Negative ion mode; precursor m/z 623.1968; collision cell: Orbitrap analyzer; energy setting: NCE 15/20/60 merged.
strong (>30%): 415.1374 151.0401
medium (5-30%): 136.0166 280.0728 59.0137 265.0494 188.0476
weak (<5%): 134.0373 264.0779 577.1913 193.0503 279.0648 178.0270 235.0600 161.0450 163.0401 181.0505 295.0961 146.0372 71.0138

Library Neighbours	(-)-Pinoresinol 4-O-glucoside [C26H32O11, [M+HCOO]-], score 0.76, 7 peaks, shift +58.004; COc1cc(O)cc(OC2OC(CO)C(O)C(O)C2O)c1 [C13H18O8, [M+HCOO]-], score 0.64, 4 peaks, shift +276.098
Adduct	[M+HCOO]-
Formula	C28H34O13
Precursor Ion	C29H35O15-
Class	Lignans, neolignans and related compounds > Lignan glycosides
Np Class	Shikimates and Phenylpropanoids; Lignans; Furofuranoid lignans
Smiles	COc1cc(C2OCC3(OC(C)=O)C(c4ccc(OC5OC(CO)C(O)C(O)C5O)c(OC)c4)OCC23)ccc1O
Name	8-Hydroxypinoresinol-acetat
Reported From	Olea europaea
